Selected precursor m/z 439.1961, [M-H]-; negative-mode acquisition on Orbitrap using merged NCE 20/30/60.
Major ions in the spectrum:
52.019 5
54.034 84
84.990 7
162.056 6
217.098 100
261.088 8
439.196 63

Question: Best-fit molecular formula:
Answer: C21H27F3N4O3
Question: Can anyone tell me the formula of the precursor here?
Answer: C21H26F3N4O3-
Question: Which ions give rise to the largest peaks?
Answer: 217.098 C12H13N2O2-; 54.034 C3H4N-; 52.019 C3H2N-
Question: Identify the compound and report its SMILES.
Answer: COc1ccc(OC)c(-c2cc(C(=O)NCC3CCN(CC(F)(F)F)CC3)n(C)n2)c1
